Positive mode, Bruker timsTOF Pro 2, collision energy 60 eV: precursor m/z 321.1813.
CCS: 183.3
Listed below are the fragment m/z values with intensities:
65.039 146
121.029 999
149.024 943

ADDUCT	[M+H]+
FORMULA	C17H24N2O4
SMILES	N(CC1CN(CC(C)C)CCO1)C(=O)c1ccc2c(c1)OCO2
NAME	N-{[4-(2-methylpropyl)morpholin-2-yl]methyl}-1,3-dioxaindane-5-carboxamide
